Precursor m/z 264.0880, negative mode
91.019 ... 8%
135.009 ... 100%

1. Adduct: [M-H]-
2. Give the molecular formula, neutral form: C13H15NO5
3. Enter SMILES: CN(C(=O)COC(=O)c1ccc(O)cc1O)C1CC1
4. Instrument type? Bruker timsTOF Pro 2
5. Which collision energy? 20 eV
6. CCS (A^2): 161.6
